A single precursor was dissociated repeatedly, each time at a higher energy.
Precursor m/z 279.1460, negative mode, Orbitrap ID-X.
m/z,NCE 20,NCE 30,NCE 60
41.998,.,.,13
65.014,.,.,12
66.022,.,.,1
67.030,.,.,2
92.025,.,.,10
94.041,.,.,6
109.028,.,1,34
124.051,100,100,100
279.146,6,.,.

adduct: [M-H]-
fragments: 124.051 C5H6N3O-, 109.028 C4H3N3O-, 92.025 C4H2N3-, 65.014 C3HN2-, 41.998 CNO-
formula: C13H20N4O3
name: 1-(2,2-dimethyloxan-4-yl)-3-(2-methoxypyrimidin-4-yl)urea
smiles: COc1nccc(NC(=O)NC2CCOC(C)(C)C2)n1
